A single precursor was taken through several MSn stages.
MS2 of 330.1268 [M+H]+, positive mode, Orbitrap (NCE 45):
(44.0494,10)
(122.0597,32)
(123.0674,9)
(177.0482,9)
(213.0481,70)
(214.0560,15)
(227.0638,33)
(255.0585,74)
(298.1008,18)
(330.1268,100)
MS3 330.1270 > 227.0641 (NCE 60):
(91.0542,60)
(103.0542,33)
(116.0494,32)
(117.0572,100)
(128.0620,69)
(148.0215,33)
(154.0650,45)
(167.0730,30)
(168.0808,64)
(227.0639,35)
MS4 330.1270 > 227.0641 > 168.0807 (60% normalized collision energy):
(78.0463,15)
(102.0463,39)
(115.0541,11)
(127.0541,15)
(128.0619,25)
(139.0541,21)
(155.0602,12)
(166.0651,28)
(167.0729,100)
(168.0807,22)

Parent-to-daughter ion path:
C17H20N3O2S+ -(C4H9NO2)-> C13H11N2S+ -(CHNS)-> C12H10N+
Which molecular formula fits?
C17H19N3O2S
What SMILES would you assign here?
COCCNC(=O)CCc1csc2nc(-c3ccccc3)cn12
